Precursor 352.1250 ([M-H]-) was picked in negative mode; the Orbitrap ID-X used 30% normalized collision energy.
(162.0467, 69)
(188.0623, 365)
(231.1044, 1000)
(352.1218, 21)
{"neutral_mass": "353.1322", "candidate_formulas": "C9H19F4N5O5 (+0.1 ppm), C15H20FN5O2S (+0.3 ppm), C13H14F3N9 (-0.4 ppm), C14H27NO5S2 (-2.2 ppm), C18H19N5OS (+3.5 ppm); 33 CHNOPSFCl formulas within 5 ppm", "formula": "C15H20FN5O2S", "fragments": "231.1044 C12H12FN4-", "rdbe": "8", "smiles": "CC(C)NS(=O)(=O)N1CCN(c2ncnc3c(F)cccc23)CC1"}
